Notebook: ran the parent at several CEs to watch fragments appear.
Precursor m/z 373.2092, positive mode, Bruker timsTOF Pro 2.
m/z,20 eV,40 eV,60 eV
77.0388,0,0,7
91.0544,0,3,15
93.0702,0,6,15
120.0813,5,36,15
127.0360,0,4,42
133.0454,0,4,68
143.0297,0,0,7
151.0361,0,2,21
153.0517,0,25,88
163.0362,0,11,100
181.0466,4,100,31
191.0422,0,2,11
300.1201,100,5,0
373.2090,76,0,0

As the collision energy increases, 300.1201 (C18H16F2NO+) gives way to 163.0362 (C10H5F2+) as the dominant ion.
Adduct: [M+H]+
Fragments: 300.1201 C18H16F2NO+, 181.0466 C10H7F2O+, 163.0362 C10H5F2+, 153.0517 C9H7F2+, 151.0361 C9H5F2+, 133.0454 C9H6F+, 127.0360 C7H5F2+, 120.0813 C8H10N+
Formula: C22H26F2N2O
Smiles: CC(C)N(C)Cc1ccc(CNC(=O)C2CC2c2ccc(F)cc2F)cc1
Name: 2-(2,4-difluorophenyl)-N-[(4-{[methyl(propan-2-yl)amino]methyl}phenyl)methyl]cyclopropane-1-carboxamide
